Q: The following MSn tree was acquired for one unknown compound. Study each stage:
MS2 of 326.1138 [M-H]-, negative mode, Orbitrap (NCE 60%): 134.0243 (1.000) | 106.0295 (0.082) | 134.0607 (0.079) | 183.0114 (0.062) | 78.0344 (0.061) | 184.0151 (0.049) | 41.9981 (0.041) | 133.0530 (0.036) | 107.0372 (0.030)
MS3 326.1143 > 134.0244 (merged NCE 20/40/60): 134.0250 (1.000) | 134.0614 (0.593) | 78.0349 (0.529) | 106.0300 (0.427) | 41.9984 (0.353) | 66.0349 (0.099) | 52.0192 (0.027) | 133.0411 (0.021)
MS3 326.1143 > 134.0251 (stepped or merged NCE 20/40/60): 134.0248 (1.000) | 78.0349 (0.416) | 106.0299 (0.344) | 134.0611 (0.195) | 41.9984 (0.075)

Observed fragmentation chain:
C17H16N3O4- -(C10H12N2O2)-> C7H4NO2-
C17H16N3O4- -(C10H12N2O2)-> C7H4NO2-
Formula: C17H17N3O4
Smiles: NC(=O)COc1ccc(NC(=O)c2cc(C3CC3)[nH]c(=O)c2)cc1
